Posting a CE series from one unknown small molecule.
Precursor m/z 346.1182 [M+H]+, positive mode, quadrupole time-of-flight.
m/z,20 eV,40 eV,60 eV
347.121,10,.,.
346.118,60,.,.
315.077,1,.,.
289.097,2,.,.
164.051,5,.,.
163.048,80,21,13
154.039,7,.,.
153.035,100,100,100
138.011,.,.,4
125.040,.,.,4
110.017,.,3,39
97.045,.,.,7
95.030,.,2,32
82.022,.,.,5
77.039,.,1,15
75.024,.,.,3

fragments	163.048 C6H6F3N2+; 153.035 C8H6FO2+
formula	C15H15F4N3O2
smiles	COc1ccc(C(=O)N(C)Cc2nccn2CC(F)(F)F)c(F)c1
